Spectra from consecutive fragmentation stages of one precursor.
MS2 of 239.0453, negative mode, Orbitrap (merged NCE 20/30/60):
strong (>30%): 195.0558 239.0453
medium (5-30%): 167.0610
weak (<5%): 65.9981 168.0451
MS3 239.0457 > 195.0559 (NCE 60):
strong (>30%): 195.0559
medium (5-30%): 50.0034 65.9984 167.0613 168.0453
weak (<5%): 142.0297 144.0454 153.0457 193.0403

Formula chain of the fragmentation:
C13H7N2O3- -(CO2)-> C12H7N2O-
- Precursor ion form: [M-H]-
- Write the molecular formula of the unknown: C13H8N2O3
- What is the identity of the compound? 1,4-DPCA
- SMILES: O=C(O)c1c[nH]c2c(ccc3cccnc32)c1=O
